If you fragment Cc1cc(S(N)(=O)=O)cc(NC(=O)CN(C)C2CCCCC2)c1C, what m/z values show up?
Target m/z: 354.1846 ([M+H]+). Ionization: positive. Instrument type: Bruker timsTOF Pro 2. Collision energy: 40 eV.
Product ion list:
272.107 | 6 / 220.066 | 9 / 207.060 | 6 / 201.069 | 7 / 190.110 | 40 / 189.102 | 6 / 181.080 | 13 / 176.095 | 15 / 163.123 | 11 / 161.108 | 12 / 148.100 | 10 / 147.092 | 6 / 136.076 | 8 / 126.128 | 100 / 120.081 | 4 / 83.086 | 35
Collision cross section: 188.2
